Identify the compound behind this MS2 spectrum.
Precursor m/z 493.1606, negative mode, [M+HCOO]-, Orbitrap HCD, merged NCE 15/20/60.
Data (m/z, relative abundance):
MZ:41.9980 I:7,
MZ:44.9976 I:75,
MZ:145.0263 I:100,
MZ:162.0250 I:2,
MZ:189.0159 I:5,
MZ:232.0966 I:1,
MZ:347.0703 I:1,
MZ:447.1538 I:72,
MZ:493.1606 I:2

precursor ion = C24H24F3N2O6-
neutral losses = CH2O2 (formic acid from the adduct) to 447.1538
diagnostic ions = 41.9980 = cyanate
formula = C23H23F3N2O4
groups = amide; benzene ring; piperidine; trifluoromethyl
smiles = CC1(C(=O)NCc2ccc3c(c2)OCO3)CCN(C(=O)c2ccccc2C(F)(F)F)CC1
name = N-[(2H-1,3-BENZODIOXOL-5-YL)METHYL]-4-METHYL-1-[2-(TRIFLUOROMETHYL)BENZOYL]PIPERIDINE-4-CARBOXAMIDE
